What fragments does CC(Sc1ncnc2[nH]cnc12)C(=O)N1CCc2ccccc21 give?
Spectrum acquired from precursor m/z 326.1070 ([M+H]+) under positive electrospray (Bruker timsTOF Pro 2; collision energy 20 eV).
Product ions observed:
strong (>30%): 207.035
medium (5-30%): 179.040 209.029
weak (<5%): 326.108
CCS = 176.8
